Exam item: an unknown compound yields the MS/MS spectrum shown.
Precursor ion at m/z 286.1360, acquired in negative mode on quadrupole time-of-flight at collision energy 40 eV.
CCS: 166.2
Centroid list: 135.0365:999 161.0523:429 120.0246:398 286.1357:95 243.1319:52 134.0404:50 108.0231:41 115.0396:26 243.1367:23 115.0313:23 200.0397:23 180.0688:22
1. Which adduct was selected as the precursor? [M-H]-
2. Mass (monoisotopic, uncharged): 287.1434
3. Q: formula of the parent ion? C16H17FN3O-
4. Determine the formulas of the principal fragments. 161.0523 C9H6FN2-, 135.0365 C7H4FN2-, 120.0246 C7H3FN-
5. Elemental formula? C16H18FN3O
6. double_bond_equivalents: 9
7. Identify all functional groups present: amide, aniline nitrogen, nitrile, benzene ring, pyrrolidine, aryl fluoride
8. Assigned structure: N#Cc1c(F)cccc1N1C(C(N)=O)CC2CCCCC21
